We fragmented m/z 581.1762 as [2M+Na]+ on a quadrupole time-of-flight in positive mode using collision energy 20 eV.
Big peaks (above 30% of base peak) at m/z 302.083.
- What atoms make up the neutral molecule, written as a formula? C14H17NO3S
- Precursor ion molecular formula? C28H34N2NaO6S2+
